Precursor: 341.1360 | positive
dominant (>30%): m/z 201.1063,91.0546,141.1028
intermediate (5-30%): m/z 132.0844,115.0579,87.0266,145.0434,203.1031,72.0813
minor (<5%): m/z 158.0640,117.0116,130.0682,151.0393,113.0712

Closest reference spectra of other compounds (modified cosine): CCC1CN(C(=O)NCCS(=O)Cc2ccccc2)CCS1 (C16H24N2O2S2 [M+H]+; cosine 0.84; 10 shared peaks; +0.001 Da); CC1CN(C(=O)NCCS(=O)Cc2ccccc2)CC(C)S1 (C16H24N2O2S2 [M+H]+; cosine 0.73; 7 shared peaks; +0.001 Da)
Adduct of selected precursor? [M+H]+
Possible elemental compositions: C16H24N2O2S2 (+2.4 ppm), C15H26ClFO3S (+3.5 ppm), C21H18F2O2 (+3.6 ppm), C16H16F4N4 (-7.0 ppm), C16H21FN2O3S (+8.9 ppm); 66 CHNOPSFCl formulas within 10 ppm
What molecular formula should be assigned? C16H24N2O2S2
For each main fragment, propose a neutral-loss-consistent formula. 201.1063 C9H17N2OS+; 145.0434 C5H9N2OS+; 141.1028 C7H13N2O+; 132.0844 C6H14NS+; 115.0579 C6H11S+; 91.0546 C7H7+; 87.0266 C4H7S+; 72.0813 C4H10N+
What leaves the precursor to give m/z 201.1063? C7H8OS
Structure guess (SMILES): CC1(C)CN(C(=O)NCCS(=O)Cc2ccccc2)CCS1
Which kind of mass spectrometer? Bruker timsTOF Pro 2
Which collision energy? 40 eV
Collision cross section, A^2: 180.3
